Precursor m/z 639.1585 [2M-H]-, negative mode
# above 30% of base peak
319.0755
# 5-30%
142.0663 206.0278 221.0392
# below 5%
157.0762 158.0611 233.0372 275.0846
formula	C15H16N2O4S
fragments	319.0755 C15H15N2O4S-; 221.0392 C10H9N2O2S-; 206.0278 C10H8NO2S-; 142.0663 C10H8N-
smiles	Cc1cnc2c(S(=O)(=O)NC3CC(C(=O)O)C3)cccc2c1
instrument	Bruker timsTOF Pro 2
collision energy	20/40/60 eV combined
ccs	229.1
